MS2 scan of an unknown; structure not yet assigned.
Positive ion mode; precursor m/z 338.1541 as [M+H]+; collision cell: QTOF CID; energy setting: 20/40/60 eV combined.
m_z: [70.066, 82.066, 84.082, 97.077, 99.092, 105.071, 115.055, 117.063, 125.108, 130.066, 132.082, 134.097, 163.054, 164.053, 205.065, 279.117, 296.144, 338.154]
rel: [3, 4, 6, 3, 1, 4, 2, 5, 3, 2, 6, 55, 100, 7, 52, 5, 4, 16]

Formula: C16H23N3O3S
Smiles: CC(=O)NC1CCCN(S(=O)(=O)N2CCc3ccccc3C2)C1
Name: N-[1-(1,2,3,4-tetrahydroisoquinoline-2-sulfonyl)piperidin-3-yl]acetamide
